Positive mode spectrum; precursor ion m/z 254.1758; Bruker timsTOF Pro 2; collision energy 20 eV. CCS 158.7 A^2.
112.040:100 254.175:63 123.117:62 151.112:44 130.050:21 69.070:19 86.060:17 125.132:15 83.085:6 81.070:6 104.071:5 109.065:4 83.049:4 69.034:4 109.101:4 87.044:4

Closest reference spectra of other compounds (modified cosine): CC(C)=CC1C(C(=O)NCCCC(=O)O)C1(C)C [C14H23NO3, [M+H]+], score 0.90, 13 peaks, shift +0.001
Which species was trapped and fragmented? [M+H-H2O]+
What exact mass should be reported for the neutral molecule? 271.1784
Which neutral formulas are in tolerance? C14H25NO4 (+2.7 ppm), C7H22FN7O3 (+8.4 ppm), C14H26ClN3 (-9.0 ppm); 6 CHNOPSFCl formulas within 10 ppm
What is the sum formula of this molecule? C14H25NO4
Give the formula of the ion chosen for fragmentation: C14H24NO3+
Give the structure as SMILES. CCC(C)C(NC(=O)COC1CCCCC1)C(=O)O
